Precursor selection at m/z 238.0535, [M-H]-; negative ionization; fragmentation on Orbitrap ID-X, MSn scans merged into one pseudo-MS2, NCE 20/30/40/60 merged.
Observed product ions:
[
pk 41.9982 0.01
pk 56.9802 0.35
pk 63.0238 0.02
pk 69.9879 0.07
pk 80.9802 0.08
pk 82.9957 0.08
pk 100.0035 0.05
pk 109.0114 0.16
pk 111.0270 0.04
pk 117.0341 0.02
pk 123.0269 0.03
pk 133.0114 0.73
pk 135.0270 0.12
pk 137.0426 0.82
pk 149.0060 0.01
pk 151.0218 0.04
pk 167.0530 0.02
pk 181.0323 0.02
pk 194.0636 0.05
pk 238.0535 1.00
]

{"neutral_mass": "239.0616", "precursor_ion": "C11H12NO3S-", "fragments": "194.0636 C10H12NOS-, 137.0426 C8H9S-, 135.0270 C8H7S-, 133.0114 C8H5S-, 109.0114 C6H5S-, 100.0035 C3H2NO3-, 82.9957 C4H3S-, 80.9802 C4HS-", "neutral_losses": "CO2 (carbon dioxide) to 194.0636", "formula": "C11H13NO3S", "rdbe": "6", "groups": "carboxylic acid, amide, thiophene", "smiles": "O=C(O)CNC(=O)c1cc2c(s1)CCCC2"}
